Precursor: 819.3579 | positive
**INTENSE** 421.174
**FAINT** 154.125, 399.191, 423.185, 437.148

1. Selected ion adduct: [2M+Na]+
2. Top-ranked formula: C22H26N2O5
3. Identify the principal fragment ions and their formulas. 421.174 C22H26N2NaO5+
4. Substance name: N-[4-(2-methoxyphenoxy)phenyl]-2-[(oxan-4-yl)formamido]propanamide
5. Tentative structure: COc1ccccc1Oc1ccc(NC(=O)C(C)NC(=O)C2CCOCC2)cc1
6. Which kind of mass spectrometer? Bruker timsTOF Pro 2
7. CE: stepped 20/40/60 eV
8. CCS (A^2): 276.3
